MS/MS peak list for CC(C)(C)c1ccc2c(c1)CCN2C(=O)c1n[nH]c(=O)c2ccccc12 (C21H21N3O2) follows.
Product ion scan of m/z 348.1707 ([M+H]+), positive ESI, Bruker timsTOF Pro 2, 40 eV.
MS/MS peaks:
90.0343	128
117.0452	167
118.0655	43
120.0811	78
128.0500	27
145.0399	999
146.0603	72
160.1123	226
173.0349	578
175.1358	44
176.1437	179
292.1088	29
CCS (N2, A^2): 281.8
